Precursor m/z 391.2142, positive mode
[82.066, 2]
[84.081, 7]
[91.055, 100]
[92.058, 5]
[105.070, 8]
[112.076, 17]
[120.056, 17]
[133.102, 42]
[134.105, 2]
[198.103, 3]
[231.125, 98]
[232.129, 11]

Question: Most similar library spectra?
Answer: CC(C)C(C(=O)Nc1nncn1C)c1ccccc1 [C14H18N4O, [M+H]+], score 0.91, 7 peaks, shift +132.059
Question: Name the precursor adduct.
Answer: [M+H]+
Question: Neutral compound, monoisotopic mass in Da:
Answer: 390.2056
Question: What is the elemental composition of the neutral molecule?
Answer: C23H26N4O2
Question: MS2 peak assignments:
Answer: 231.125 C12H15N4O+; 133.102 C10H13+; 120.056 C6H6N3+; 112.076 C6H10NO+; 91.055 C7H7+
Question: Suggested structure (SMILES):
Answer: CC(C)C(C(=O)N1CCC(c2nc(-c3ccccn3)no2)CC1)c1ccccc1
Question: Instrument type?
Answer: Bruker timsTOF Pro 2
Question: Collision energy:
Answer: 40 eV
Question: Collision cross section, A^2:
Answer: 182.6
